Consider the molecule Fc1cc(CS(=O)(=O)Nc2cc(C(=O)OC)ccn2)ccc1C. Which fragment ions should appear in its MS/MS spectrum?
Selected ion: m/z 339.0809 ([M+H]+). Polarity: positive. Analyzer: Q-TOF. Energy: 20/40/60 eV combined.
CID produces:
x=77.039 rel_int=9 id=C6H5+; x=97.045 rel_int=2 id=C6H6F+; x=103.055 rel_int=11 id=C8H7+; x=123.061 rel_int=100 id=C8H8F+; x=153.066 rel_int=6; x=275.120 rel_int=16
